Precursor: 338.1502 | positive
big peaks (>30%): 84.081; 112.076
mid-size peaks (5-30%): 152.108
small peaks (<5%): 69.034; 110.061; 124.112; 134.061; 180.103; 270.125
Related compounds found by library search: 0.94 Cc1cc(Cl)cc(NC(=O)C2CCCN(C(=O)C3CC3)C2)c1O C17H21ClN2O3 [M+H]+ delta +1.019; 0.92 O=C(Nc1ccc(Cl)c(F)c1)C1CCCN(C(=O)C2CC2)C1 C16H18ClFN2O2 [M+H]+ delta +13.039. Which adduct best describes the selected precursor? [M+H]+. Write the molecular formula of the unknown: C19H19N3O3. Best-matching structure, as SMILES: O=C(C1CC1)N1CCCC(c2nc(-c3cc4ccccc4o3)no2)C1. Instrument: Bruker timsTOF Pro 2. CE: 40 eV. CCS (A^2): 177.5.
